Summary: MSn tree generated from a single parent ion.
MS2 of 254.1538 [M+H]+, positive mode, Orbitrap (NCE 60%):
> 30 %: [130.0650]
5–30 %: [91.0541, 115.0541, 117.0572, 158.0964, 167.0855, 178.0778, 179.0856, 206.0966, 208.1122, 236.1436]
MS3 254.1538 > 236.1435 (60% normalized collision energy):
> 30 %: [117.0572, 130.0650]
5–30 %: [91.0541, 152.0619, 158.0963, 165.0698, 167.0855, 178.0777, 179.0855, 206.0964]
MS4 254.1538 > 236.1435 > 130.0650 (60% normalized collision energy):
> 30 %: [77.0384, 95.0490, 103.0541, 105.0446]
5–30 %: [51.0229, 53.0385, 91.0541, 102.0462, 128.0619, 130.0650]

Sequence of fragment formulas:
C17H20NO+ -(H2O)-> C17H18N+ -(C8H10)-> C9H8N+
1. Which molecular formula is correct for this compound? C17H19NO
2. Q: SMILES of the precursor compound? c1cccc(C(O)(c2ccccc2)C2CCCN2)c1
